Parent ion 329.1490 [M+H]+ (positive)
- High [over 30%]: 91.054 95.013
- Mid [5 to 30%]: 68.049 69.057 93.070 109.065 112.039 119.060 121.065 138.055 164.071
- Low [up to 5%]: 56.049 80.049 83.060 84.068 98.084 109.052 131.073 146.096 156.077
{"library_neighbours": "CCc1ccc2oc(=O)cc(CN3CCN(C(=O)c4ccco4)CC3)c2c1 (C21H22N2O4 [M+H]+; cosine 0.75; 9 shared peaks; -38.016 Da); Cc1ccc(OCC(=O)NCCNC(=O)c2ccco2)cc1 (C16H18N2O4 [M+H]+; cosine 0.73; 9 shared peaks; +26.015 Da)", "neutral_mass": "328.1423", "formula": "C18H20N2O4", "fragments": "121.065 C8H9O+, 95.013 C5H3O2+, 91.054 C7H7+", "smiles": "Cc1ccccc1OCC(=O)N1CCN(C(=O)c2ccco2)CC1", "instrument": "Orbitrap ID-X", "collision_energy": "NCE 60%"}
